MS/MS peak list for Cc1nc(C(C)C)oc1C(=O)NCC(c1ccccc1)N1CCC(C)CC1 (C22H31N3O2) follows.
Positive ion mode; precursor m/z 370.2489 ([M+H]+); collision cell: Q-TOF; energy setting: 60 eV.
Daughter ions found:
> 30 % | 96.0809	124.0759
5–30 % | 82.0288	100.1122	152.0707
